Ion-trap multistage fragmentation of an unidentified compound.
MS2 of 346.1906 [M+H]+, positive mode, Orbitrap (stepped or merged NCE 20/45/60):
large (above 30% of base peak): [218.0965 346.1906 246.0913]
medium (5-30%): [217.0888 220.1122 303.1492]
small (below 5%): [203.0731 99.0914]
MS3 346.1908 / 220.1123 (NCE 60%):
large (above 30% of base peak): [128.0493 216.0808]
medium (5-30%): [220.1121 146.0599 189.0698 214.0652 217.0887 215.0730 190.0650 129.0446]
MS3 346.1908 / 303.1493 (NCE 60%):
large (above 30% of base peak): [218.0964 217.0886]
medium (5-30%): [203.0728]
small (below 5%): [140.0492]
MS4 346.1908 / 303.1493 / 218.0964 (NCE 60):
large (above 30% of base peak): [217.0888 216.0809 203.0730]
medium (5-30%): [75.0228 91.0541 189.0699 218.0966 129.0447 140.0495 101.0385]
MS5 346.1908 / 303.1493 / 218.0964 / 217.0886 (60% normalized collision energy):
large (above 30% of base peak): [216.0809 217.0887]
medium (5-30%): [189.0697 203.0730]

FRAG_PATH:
C22H24N3O+, minus C6H10N2O gives C16H14N+
C22H24N3O+, minus C2H5N gives C20H19N2O+, minus C4H7NO gives C16H12N+, minus H gives C16H11N+
FORMULA	C22H23N3O
SMILES	Cc1cccc(-c2cc(C(=O)N3CCN(C)CC3)c3ccccc3n2)c1
